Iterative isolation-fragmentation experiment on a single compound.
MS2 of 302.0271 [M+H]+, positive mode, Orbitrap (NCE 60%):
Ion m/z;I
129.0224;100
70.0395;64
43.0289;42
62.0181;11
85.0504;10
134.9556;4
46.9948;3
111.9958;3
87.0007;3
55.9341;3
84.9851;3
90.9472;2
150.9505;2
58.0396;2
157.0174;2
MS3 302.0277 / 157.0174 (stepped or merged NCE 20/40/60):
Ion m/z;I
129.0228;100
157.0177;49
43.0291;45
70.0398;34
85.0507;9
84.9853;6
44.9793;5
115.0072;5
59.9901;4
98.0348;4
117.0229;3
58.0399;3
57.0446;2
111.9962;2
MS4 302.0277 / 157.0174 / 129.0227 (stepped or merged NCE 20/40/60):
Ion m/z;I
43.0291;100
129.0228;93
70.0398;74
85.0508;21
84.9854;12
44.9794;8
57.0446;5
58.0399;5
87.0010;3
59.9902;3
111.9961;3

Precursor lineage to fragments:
C10H10ClFN5OS+, minus C6H5ClFN gives C4H5N4OS+, minus CO gives C3H5N4S+
Formula: C10H9ClFN5OS
Class: Benzene and substituted derivatives / Anilides
Smiles: Nc1nc(SCC(=O)Nc2ccc(F)c(Cl)c2)n[nH]1
